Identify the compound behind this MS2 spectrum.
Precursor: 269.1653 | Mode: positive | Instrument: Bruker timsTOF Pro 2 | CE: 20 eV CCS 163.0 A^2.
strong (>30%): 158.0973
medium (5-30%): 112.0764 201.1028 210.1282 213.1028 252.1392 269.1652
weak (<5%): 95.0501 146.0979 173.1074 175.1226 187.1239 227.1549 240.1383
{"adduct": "[M+H-CH3OH]+", "formula": "C18H24N2O2", "name": "2-(1-methoxycyclobutyl)-N-[2-(7-methyl-1H-indol-3-yl)ethyl]acetamide", "smiles": "COC1(CC(=O)NCCc2c[nH]c3c(C)cccc23)CCC1"}
